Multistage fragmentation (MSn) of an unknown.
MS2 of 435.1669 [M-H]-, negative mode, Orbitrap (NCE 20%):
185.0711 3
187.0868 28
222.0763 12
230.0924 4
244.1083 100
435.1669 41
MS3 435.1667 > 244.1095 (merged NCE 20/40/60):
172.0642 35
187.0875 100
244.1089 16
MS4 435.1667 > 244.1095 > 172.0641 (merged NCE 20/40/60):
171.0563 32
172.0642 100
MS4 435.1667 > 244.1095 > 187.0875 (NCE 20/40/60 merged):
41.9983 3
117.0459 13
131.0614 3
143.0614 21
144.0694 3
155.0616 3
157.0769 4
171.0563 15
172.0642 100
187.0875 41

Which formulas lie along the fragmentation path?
C23H23N4O5- -(C10H9NO3)-> C13H14N3O2- -(C3H6NO)-> C10H8N2O-
C23H23N4O5- -(C10H9NO3)-> C13H14N3O2- -(C2H3NO)-> C11H11N2O-
formula: C23H24N4O5
smiles: CCOC(=O)c1cccc(NC(=O)Cn2c(=O)c(CCC(=O)NC)nc3ccccc32)c1
name: ETHYL 3-(2-{3-[2-(METHYLCARBAMOYL)ETHYL]-2-OXO-1,2-DIHYDROQUINOXALIN-1-YL}ACETAMIDO)BENZOATE
